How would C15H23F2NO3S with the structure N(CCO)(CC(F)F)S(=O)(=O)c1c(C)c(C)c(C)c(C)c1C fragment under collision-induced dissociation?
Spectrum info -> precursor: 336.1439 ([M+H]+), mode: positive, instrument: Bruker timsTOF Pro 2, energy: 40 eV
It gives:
# high (over 30%)
108.0628,147.1178
# mid (5 to 30%)
88.0566,105.0708,117.0709,119.0864,132.0939
# low (up to 5%)
91.0551,107.0861,145.1019
